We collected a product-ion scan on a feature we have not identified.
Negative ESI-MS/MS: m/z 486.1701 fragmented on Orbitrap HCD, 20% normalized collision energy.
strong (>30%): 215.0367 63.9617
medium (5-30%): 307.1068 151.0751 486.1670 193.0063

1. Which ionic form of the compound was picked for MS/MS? [M-H]-
2. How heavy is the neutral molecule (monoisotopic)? 487.1777
3. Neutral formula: C24H29N3O6S
4. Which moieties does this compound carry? amide; sulfone; methoxy; benzene ring; morpholine; imidazole
5. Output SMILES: COc1cc(CS(=O)(=O)c2nc3ccccc3n2CC(=O)N2CC(C)OC(C)C2)cc(OC)c1
